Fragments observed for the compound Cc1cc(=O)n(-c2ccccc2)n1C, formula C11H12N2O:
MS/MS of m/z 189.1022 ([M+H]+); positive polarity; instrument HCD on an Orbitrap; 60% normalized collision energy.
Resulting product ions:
MZ | Abund [%]
42.0336 | 7
56.0492 | 100
58.0648 | 26
65.0382 | 13
77.0382 | 20
79.0538 | 7
91.0538 | 9
95.0487 | 31
104.0490 | 22
106.0647 | 26
115.0538 | 8
117.0695 | 6
118.0647 | 7
130.0647 | 13
131.0600 | 7
145.0757 | 6
